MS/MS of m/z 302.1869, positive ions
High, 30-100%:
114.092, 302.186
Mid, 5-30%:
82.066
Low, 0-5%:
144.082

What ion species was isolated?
[M+H]+
Neutral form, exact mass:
301.1790
Possible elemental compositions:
C12H26F3N3S (-1.1 ppm), C17H23N3O2 (+2.0 ppm), C12H23F4N3O (+6.3 ppm), C10H20FN9O (+7.1 ppm); 14 CHNOPSFCl formulas within 10 ppm
What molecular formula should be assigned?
C17H23N3O2
Deduced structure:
COC1CC(C(=O)NCCc2c[nH]c3ccccc23)N(C)C1
Which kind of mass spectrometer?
Bruker timsTOF Pro 2
Energy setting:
20 eV
Collision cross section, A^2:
168.4
